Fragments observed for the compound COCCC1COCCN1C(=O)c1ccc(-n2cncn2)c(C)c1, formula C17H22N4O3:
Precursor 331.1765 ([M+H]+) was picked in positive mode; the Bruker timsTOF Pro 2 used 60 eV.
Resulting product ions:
#1 215.092 = 4 [C11H11N4O+]
#2 186.067 = 10 [C10H8N3O+]
#3 173.095 = 9
#4 159.080 = 100
#5 159.056 = 21
#6 158.072 = 8 [C9H8N3+]
#7 145.077 = 8
#8 133.076 = 3
#9 132.045 = 4 [C8H6NO+]
#10 131.061 = 53
#11 130.065 = 3 [C9H8N+]
#12 118.041 = 7
#13 117.034 = 6 [C8H5O+]
#14 116.050 = 4 [C8H6N+]
#15 104.050 = 26 [C7H6N+]
#16 103.055 = 4 [C8H7+]
#17 91.054 = 7 [C7H7+]
#18 89.039 = 24 [C7H5+]
#19 86.060 = 3 [C4H8NO+]
#20 77.039 = 9 [C6H5+]
CCS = 189.4
